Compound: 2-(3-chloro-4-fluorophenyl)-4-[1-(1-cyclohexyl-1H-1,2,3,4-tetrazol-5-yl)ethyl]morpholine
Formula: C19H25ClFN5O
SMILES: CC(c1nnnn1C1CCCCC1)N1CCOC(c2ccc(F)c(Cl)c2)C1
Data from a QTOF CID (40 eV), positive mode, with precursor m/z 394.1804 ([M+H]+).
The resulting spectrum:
| m/z | rel. int. | ion |
|---|---|---|
| 44.0637 | 3 | C3H8+ |
| 83.0844 | 32 | C6H11+ |
| 121.1024 | 9 |  |
| 157.0931 | 3 |  |
| 159.0406 | 32 |  |
| 198.0511 | 20 |  |
| 206.9730 | 3 |  |
| 242.0755 | 100 | C12H14ClFNO+ |
| 247.1306 | 3 |  |
| 250.1838 | 3 |  |
| 276.1143 | 3 |  |
| 294.2008 | 3 |  |
| 314.1439 | 3 |  |
| 327.0491 | 3 |  |
CCS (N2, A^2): 215.6
